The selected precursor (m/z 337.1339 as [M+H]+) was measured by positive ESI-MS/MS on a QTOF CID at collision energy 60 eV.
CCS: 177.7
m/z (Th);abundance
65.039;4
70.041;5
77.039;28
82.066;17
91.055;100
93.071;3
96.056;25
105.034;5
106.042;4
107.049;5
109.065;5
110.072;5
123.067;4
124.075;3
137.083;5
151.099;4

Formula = C15H20N4O3S
Smiles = COc1ccc(C)cc1S(=O)(=O)N1CCC(c2nnc[nH]2)CC1
